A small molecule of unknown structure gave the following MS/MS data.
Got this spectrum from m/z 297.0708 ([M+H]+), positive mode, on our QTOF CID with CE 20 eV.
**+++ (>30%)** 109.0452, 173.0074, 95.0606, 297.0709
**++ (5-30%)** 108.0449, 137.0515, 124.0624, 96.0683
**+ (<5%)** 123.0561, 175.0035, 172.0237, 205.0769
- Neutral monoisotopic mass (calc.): 296.0631
- Determine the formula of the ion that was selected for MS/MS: C13H14FN2O3S+
- Major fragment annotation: 173.0074 C7H6FO2S+; 172.0237 C7H7FNOS+; 124.0624 C6H8N2O+; 109.0452 C7H6F+; 108.0449 C6H6NO+; 96.0683 C5H8N2+; 95.0606 C5H7N2+
- Peak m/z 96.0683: C5H8N2+
- Which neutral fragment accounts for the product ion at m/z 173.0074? C6H8N2O
- Which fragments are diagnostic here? 109.0452 = fluorobenzyl
- What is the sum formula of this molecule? C13H13FN2O3S
- Number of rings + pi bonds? 8
- Contained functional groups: aniline nitrogen, sulfonamide, benzene ring, aryl fluoride
- What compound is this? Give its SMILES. Cc1ccc(S(=O)(=O)Nc2nocc2C2CC2)cc1F
- Record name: N-(4-cyclopropyl-1,2-oxazol-3-yl)-3-fluoro-4-methylbenzene-1-sulfonamide
